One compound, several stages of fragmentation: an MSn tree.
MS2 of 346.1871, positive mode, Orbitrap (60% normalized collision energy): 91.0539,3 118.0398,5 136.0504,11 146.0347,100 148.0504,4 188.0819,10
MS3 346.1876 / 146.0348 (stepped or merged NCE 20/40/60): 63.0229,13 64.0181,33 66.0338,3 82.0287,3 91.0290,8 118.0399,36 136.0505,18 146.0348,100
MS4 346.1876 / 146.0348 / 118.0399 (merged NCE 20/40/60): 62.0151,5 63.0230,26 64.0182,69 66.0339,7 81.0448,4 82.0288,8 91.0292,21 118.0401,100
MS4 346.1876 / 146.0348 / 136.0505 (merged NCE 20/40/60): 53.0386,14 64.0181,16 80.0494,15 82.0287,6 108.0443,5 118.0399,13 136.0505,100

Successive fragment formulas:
C17H24N5O3+, minus C10H20N2O2 gives C7H4N3O+, minus CO gives C6H4N3+
Adduct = [M+H]+
Formula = C17H23N5O3
Smiles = COCC(=O)N1CCN(C(=O)c2cnc3c(cnn3C(C)C)c2)CC1
